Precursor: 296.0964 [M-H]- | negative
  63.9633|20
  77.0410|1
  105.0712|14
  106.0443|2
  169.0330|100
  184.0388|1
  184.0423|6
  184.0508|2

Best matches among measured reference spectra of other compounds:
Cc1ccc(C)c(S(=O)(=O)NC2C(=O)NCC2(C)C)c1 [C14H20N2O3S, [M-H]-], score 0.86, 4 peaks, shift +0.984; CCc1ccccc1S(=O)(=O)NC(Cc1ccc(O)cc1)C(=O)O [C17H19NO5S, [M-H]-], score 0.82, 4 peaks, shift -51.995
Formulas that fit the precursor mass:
C14H19NO4S (+0.7 ppm), C13H17FN3O2P (-1.9 ppm), C8H20N5O3PS (+4.1 ppm), C12H16FN5OS (-7.7 ppm), C10H12F5N5 (+8.0 ppm); 33 CHNOPSFCl formulas within 10 ppm
Top-ranked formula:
C14H19NO4S
Interpreted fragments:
184.0423 C8H10NO2S-, 169.0330 C8H9O2S-, 105.0712 C8H9-, 63.9633 O2S-
Please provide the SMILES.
CCc1ccccc1S(=O)(=O)N1CCCC1(C)C(=O)O
Which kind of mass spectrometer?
Bruker timsTOF Pro 2
Which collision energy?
40 eV
CCS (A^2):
165.1
